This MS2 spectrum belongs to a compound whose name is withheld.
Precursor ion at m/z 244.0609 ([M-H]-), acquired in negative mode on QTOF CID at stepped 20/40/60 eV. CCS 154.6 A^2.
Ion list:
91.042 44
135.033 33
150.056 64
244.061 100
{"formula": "C13H11NO4", "name": "methyl 4-(furan-3-amido)benzoate", "smiles": "COC(=O)c1ccc(NC(=O)c2ccoc2)cc1"}
